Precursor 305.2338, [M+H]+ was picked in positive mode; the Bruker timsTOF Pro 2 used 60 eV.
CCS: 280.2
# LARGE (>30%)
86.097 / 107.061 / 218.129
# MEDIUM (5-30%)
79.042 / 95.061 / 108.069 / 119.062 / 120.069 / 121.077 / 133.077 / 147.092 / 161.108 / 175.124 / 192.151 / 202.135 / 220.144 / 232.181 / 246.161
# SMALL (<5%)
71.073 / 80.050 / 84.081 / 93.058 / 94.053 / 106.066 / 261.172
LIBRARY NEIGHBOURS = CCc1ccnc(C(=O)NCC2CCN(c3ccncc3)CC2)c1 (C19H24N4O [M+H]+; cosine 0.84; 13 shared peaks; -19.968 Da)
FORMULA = C17H28N4O
FRAGMENTS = 246.161 C14H20N3O+; 218.129 C12H16N3O+; 175.124 C11H15N2+; 161.108 C10H13N2+; 133.077 C8H9N2+; 108.069 C6H8N2+; 107.061 C6H7N2+; 86.097 C5H12N+
SMILES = CCC(C(=O)NCC1CCN(c2ccncc2)CC1)N(C)C
